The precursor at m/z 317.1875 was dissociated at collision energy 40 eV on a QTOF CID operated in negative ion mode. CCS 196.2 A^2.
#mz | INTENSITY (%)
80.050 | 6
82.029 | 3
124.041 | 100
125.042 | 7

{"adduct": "[M-H]-", "neutral_mass": "318.1943", "formula": "C18H26N2O3", "fragments": "124.041 C6H6NO2-, 82.029 C4H4NO-, 80.050 C5H6N-", "smiles": "Cc1cc(O)cc(=O)n1CCC(=O)N1CC(C)(C)C2CCCC21"}
